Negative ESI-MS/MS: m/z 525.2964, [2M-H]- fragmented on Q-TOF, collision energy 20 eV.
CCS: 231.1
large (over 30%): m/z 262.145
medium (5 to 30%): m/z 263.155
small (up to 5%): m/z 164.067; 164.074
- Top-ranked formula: C15H21NO3
- Functional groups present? carboxylic acid, amide, benzene ring
- Structure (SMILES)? CC(C)CCC(=O)NC(Cc1ccccc1)C(=O)O
